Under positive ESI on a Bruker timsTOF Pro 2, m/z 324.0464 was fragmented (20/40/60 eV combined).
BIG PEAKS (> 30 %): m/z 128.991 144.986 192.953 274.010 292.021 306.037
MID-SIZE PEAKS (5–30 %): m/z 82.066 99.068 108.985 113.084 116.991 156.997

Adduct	[M+H]+
Neutral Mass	323.0394
Formula	C12H15ClFNO4S
Precursor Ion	C12H16ClFNO4S+
Groups	alcohol; methoxy; sulfonamide; benzene ring; pyrrolidine; aryl fluoride; aryl chloride
Smiles	COC1CC(CO)N(S(=O)(=O)c2ccc(F)cc2Cl)C1
